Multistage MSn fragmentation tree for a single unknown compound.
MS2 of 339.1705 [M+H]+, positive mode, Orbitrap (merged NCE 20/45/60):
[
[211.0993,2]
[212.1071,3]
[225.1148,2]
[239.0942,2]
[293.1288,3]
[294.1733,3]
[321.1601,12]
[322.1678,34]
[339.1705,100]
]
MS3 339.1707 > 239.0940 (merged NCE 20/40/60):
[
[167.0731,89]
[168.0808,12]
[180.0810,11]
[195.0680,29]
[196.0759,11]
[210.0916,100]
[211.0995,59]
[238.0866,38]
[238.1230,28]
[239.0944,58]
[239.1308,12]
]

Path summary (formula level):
C20H23N2O3+ -(C5H10NO)-> C15H13NO2+
Formula	C20H22N2O3
Smiles	COc1ccc2c(c1)N1C(=O)CC34C=CC[N+]5([O-])CCC2C(CC3)C145
